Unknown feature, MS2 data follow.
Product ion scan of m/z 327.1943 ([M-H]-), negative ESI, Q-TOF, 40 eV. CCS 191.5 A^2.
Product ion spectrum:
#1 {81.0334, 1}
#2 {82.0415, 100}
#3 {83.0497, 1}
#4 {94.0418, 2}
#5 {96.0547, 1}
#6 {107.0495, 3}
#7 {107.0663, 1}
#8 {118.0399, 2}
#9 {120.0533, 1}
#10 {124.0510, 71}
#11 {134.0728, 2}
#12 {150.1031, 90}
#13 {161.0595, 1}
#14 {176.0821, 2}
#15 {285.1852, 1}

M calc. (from [M-H]-): 327.1943 + 1.0073 = 328.2016 Da
Taking C17H24N6O from the 25 candidates at 10 ppm (+1.3 ppm error, RDBE 9).
Key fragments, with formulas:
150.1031 C8H12N3-, loss of C9H11N3O
124.0510 C5H6N3O-, loss of C12H17N3
82.0415 C3H4N3-, loss of C14H19N3O
The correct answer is N-{1-[1-(6-butylpyrimidin-4-yl)pyrrolidin-3-yl]-1H-pyrazol-3-yl}acetamide, C17H24N6O, SMILES CCCCc1cc(N2CCC(n3ccc(NC(C)=O)n3)C2)ncn1.
